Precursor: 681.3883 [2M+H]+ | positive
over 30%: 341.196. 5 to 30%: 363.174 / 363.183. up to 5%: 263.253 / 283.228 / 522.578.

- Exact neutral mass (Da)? 340.1899
- What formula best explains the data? C19H24N4O2
- Key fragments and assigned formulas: 341.196 C19H25N4O2+
- Equivalents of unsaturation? 10
- MS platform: Bruker timsTOF Pro 2
- Energy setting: 40 eV
- Collision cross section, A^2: 238.1
